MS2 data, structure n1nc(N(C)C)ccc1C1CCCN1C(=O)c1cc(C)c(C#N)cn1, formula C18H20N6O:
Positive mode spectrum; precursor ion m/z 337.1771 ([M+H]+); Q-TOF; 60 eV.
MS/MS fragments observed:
STRONG [over 30%]: 106.066, 131.062 [C8H7N2+], 132.074, 133.078 [C8H9N2+], 160.088 [C9H10N3+], 161.095, 176.119 [C10H14N3+]. MEDIUM [5 to 30%]: 77.040 [C6H5+], 79.055, 91.055, 116.050 [C8H6N+], 146.072 [C8H8N3+], 148.088 [C8H10N3+], 174.103 [C10H12N3+].
